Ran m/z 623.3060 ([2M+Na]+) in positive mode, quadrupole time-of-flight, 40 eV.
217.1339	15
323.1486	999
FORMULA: C16H20N4O2
PRECURSOR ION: C32H40N8NaO4+
FRAGMENTS: 323.1486 C16H20N4NaO2+
SMILES: Cc1nnc(CN(C)C2CCCN(c3ccccc3)C2=O)o1
